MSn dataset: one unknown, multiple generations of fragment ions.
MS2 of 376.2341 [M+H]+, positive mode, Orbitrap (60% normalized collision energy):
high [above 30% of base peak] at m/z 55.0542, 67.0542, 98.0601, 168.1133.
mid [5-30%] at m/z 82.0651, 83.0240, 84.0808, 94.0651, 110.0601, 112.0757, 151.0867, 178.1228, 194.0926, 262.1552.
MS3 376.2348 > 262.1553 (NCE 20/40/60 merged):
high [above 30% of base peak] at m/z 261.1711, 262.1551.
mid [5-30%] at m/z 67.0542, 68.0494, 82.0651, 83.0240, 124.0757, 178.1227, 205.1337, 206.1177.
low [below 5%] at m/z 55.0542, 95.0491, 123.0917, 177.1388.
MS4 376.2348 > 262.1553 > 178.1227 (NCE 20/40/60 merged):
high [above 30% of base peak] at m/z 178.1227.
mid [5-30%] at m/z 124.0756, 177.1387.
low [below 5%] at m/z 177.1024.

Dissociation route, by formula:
C19H30N5O3+ -(C5H10N2O)-> C14H20N3O2+ -(C3H4N2O)-> C11H16NO+
- Formula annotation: C19H29N5O3
- Suggested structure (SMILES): Cc1noc(C2CCN(C(=O)C3CCN(C(=O)N4CCCC4)CC3)CC2)n1
